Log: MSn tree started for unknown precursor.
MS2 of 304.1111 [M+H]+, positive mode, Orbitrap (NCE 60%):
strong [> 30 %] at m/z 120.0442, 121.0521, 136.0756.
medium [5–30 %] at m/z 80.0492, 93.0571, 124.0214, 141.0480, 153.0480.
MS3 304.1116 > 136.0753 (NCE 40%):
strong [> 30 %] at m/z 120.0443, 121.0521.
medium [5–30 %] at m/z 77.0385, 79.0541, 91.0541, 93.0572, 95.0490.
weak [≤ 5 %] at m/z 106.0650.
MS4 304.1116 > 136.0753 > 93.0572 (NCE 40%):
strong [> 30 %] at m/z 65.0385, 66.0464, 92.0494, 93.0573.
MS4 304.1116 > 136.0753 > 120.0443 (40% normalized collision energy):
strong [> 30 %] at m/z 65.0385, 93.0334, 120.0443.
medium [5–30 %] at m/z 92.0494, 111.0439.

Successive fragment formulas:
C15H18N3O2S+ -(C7H8N2OS)-> C8H10NO+ -(C2H3O)-> C6H7N+
C15H18N3O2S+ -(C7H8N2OS)-> C8H10NO+ -(CH4)-> C7H6NO+
Which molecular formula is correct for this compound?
C15H17N3O2S
Any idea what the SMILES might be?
c1cc(C)c(C=NNC(=O)CNc2ccccc2OC)s1
